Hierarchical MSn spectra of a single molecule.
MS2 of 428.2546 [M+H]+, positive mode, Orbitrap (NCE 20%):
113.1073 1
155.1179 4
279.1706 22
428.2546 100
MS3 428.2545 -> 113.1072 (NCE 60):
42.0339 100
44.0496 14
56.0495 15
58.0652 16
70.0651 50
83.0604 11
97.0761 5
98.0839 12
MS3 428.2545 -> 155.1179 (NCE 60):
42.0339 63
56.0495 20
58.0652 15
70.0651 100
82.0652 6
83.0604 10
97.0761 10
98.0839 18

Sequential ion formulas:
C24H34N3O4+ -(C18H21NO4)-> C6H13N2+
C24H34N3O4+ -(C16H19NO3)-> C8H15N2O+
MolecularFormula:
C24H33N3O4
What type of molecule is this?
Phenol ethers / Anisoles
What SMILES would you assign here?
COc1ccccc1OCC(O)CN1CCN(CC(=O)Nc2c(C)cccc2C)CC1
Assigned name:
ranolazine
